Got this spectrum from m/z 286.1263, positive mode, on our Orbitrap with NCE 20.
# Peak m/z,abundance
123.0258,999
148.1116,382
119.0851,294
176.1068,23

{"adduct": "[M+H-H2O]+", "neutral_mass": "303.1293", "candidate_formulas": "C15H15F2N5 (+0.1 ppm), C17H21NO2S (+1.0 ppm), C7H19F2N7O2S (+2.3 ppm); 14 CHNOPSFCl formulas within 5 ppm", "formula": "C17H21NO2S", "smiles": "CCC(C(=O)NCCC(O)c1cccs1)c1ccccc1"}
